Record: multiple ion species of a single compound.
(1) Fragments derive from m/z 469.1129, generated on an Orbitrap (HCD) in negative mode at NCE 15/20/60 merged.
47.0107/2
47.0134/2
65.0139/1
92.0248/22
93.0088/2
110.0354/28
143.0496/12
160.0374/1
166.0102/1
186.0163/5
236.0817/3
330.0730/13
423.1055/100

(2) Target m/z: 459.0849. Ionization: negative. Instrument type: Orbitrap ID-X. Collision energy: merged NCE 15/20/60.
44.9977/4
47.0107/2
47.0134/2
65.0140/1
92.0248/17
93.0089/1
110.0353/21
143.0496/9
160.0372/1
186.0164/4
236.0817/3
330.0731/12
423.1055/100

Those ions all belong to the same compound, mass 424.1147 from 469.1129 as [M+HCOO]-, 424.1155 from 459.0849 as [M+Cl]-.
formula: C22H15F3N4O2
fragments: from the [M+Cl]- precursor, 423.1055 C22H14F3N4O2-; 143.0496 C10H7O-; 110.0353 C4H4N3O-; 92.0248 C4H2N3-
smiles: Nc1nccc(Oc2ccc3c(C(=O)Nc4cccc(C(F)(F)F)c4)cccc3c2)n1
